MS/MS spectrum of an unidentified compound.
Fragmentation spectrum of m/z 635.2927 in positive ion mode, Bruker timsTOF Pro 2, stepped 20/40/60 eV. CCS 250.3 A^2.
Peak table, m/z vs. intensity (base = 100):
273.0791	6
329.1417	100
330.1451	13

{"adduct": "[2M+Na]+", "formula": "C15H22N4OS", "smiles": "Cc1csc(CNC(=O)c2c(C)nn(C(C)(C)C)c2C)n1"}
